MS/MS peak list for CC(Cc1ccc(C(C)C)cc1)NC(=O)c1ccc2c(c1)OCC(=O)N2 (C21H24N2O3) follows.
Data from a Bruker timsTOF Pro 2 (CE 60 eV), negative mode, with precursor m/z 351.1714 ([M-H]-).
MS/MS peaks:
strong (>30%): 119.0379 [C7H5NO-] 147.0330 [C8H5NO2-] 174.0432 [C9H6N2O2-] 189.0668 [C10H9N2O2-]
medium (5-30%): 118.0293 [C7H4NO-] 120.0458 [C7H6NO-] 163.0524 [C8H7N2O2-] 187.0516 [C10H7N2O2-]
